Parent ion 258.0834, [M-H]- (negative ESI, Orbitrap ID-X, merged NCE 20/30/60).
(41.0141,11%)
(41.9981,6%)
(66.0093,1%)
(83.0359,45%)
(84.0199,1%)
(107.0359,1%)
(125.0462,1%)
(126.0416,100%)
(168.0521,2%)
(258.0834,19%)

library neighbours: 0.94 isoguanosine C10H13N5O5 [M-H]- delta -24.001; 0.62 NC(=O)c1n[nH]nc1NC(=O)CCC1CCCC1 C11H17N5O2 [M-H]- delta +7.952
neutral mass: 259.0917
formula: C8H13N5O5
groups: alcohol
smiles: Nc1nc(N)n(C2OC(CO)C(O)C2O)c(=O)n1
name: 6-Amino-5-azacytidine
